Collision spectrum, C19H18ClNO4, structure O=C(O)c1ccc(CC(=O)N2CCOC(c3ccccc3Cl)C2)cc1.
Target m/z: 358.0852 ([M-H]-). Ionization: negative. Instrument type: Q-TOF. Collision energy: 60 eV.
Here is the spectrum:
91.0548	164	C7H7-
117.0342	999	C8H5O-
153.0122	51	C8H6ClO-
Collision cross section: 184.1
